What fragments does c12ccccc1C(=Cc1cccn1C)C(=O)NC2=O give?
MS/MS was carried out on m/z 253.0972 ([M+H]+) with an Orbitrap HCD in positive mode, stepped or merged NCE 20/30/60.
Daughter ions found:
115.0541 7 | 166.0653 9 | 167.0731 13 | 180.0811 17 | 182.0967 11 | 192.0685 15 | 206.0843 19 | 207.0920 31 | 210.0918 29 | 225.1028 7 | 235.0870 37 | 253.0973 100
